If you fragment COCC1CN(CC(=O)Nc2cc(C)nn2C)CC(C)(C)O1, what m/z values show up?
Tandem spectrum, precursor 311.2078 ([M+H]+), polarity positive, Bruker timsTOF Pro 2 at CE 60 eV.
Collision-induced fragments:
strong (>30%): 84.082 98.097 124.088 138.067
medium (5-30%): 70.067 82.066 84.046 85.089 87.045 95.062 96.069 96.082 108.081 110.097 112.077 112.088 114.093 127.100 140.108 172.134
